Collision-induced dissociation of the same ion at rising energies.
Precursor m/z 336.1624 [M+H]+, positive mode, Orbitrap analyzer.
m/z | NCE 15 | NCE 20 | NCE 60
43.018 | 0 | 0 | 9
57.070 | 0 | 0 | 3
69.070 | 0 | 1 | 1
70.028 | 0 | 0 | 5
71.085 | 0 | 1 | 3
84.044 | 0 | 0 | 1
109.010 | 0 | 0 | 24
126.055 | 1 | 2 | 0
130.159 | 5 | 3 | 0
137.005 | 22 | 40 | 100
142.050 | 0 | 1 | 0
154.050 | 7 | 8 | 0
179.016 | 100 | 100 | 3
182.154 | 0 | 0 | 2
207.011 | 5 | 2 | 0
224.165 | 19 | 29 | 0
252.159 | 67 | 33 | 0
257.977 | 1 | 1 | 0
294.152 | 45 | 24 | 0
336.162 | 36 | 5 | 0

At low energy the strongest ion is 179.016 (C9H7O2S+), but at high energy 137.005 (C7H5OS+) outgrows it.
{"fragments": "294.152 C16H24NO2S+; 252.159 C14H22NO3+; 224.165 C13H22NO2+; 179.016 C9H7O2S+; 137.005 C7H5OS+; 109.010 C6H5S+", "formula": "C18H25NO3S", "smiles": "CCCCC(CC)CN1C(=O)C(O)=C(C(C)=O)C1c1cccs1"}
